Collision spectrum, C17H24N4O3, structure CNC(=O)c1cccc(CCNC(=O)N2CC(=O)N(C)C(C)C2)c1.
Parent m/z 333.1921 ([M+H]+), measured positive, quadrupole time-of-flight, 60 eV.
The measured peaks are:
pico 72.082 intens. 26.5 "C4H10N+" / pico 77.039 intens. 15.9 "C6H5+" / pico 91.055 intens. 21.1 "C7H7+" / pico 97.076 intens. 14.9 "C5H9N2+" / pico 99.092 intens. 100.0 "C5H11N2+" / pico 100.076 intens. 31.7 "C5H10NO+" /
pico 103.055 intens. 52.5 "C8H7+" / pico 105.070 intens. 14.2 "C8H9+" / pico 117.058 intens. 10.7 "C8H7N+" / pico 118.066 intens. 45.8 "C8H8N+" / pico 127.087 intens. 38.4 "C6H11N2O+" / pico 129.103 intens. 24.3 "C6H13N2O+" /
pico 131.050 intens. 23.4 "C9H7O+" / pico 131.073 intens. 17.3 "C9H9N+" / pico 146.061 intens. 14.8 "C9H8NO+" / pico 174.056 intens. 29.1 "C10H8NO2+"
Ion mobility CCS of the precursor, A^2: 173.7
